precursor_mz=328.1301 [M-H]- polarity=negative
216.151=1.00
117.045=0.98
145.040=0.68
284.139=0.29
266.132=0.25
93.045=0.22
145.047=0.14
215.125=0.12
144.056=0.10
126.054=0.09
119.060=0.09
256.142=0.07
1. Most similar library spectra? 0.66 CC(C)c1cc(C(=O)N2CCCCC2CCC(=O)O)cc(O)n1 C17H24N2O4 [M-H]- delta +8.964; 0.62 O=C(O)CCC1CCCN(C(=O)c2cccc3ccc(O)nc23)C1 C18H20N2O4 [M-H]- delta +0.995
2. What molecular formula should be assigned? C17H19N3O4
3. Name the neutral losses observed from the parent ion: CO2 (carbon dioxide) to 284.139
4. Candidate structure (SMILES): O=C(O)CCC1CCCN(C(=O)c2cnc3ccccn3c2=O)C1
5. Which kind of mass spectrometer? Bruker timsTOF Pro 2
6. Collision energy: 40 eV
7. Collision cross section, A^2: 183.1
